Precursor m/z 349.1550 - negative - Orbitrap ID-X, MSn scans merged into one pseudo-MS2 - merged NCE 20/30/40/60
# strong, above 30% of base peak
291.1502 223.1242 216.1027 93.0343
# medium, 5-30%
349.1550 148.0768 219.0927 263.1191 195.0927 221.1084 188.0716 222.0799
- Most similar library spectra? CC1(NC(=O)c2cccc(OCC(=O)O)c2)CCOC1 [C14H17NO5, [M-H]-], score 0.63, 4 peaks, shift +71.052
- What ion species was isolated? [M-H]-
- Candidate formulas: C19H24F2N2S (-1.6 ppm), C21H22N2O3 (-2.2 ppm), C15H27ClF4O2 (-3.7 ppm), C15H28Cl2N4O (-5.0 ppm); 29 CHNOPSFCl formulas within 5 ppm
- What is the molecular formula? C21H22N2O3
- Notes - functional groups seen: amide; benzene ring
- Enter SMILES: O=C(COc1ccccc1)Nc1ccc2c(c1)N(C(=O)C1CC1)CCC2
